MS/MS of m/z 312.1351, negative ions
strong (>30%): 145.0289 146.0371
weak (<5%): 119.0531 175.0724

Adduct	[M-H]-
Candidate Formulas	C15H21F2N3S (-0.2 ppm), C17H19N3O3 (-0.8 ppm), C8H21FN7O3P (-1.2 ppm), C14H29Cl2NS (+8.3 ppm); 35 CHNOPSFCl formulas within 10 ppm
Formula	C17H19N3O3
Smiles	CCOc1ccc2c(c1)C=C(C(=O)NC(C)c1cn[nH]c1)CO2
Instrument	Bruker timsTOF Pro 2
Collision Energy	40 eV
Ccs	184.0
